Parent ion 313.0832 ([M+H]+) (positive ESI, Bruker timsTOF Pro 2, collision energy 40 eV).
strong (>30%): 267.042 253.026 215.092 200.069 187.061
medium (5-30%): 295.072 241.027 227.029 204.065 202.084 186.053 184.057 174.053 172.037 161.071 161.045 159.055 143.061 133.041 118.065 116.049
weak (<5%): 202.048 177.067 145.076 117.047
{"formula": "C11H15F3N2O3S", "smiles": "FC(F)(F)c1cc(N(CC)CCO)ccc1S(N)(=O)=O", "name": "4-[ethyl(2-hydroxyethyl)amino]-2-(trifluoromethyl)benzene-1-sulfonamide"}
